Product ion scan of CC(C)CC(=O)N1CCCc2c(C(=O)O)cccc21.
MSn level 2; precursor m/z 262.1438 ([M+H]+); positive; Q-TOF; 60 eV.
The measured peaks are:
strong (>30%): 106.066 132.082 150.056
medium (5-30%): 77.039 79.055 104.050 117.058 118.066
weak (<5%): 78.047 132.045
